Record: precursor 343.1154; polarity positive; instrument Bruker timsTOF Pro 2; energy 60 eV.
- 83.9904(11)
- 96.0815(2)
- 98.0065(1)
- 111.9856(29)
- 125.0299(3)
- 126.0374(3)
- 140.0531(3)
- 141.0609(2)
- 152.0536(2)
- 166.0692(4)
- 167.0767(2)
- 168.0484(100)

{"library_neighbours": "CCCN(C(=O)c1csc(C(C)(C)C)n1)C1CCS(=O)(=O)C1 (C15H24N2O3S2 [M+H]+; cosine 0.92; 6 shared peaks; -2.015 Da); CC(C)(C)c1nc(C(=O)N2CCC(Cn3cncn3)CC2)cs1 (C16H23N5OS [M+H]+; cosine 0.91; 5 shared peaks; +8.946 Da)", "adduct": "[M+H]+", "formula": "C15H22N2O3S2", "smiles": "C=CCN(C(=O)c1csc(C(C)(C)C)n1)C1CCS(=O)(=O)C1"}
